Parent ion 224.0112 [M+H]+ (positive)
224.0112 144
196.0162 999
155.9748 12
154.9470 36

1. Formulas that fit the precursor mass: C10H6ClNO3 (+1.4 ppm), C4H9F3NO2PS (-2.0 ppm), C7H7ClFNO4 (-3.8 ppm); 11 CHNOPSFCl formulas within 5 ppm
2. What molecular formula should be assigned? C10H6ClNO3
3. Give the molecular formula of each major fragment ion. 196.0162 C9H7ClNO2+
4. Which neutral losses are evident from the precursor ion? CO (carbon monoxide) to 196.0162
5. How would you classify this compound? Quinoline carboxylic acids
6. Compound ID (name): 7-Chlorokynurenic acid
7. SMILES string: O=C(O)c1cc(=O)c2ccc(Cl)cc2[nH]1
8. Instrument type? Orbitrap ID-X
9. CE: NCE 30
